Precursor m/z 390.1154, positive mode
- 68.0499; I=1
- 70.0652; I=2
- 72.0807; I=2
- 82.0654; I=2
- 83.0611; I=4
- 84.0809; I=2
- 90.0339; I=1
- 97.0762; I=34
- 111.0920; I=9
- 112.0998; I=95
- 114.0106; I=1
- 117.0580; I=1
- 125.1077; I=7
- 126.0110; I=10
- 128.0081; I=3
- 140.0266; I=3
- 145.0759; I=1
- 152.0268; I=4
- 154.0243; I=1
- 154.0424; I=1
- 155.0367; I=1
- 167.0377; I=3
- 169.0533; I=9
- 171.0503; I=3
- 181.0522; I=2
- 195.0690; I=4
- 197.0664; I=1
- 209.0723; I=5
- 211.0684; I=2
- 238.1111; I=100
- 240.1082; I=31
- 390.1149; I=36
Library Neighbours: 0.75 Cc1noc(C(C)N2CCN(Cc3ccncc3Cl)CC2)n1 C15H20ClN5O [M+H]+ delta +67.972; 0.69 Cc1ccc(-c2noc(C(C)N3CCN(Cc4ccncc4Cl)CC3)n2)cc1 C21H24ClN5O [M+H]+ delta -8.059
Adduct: [M+H]+
Formula: C18H20ClN5OS
Groups: tertiary amine, pyridine, piperazine, thiophene, aryl chloride
Smiles: CC(c1nc(-c2cccs2)no1)N1CCN(Cc2ncccc2Cl)CC1
Name: 1-[(3-chloropyridin-2-yl)methyl]-4-{1-[3-(thiophen-2-yl)-1,2,4-oxadiazol-5-yl]ethyl}piperazine
Instrument: Bruker timsTOF Pro 2
Collision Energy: 20/40/60 eV combined
Ccs: 193.9
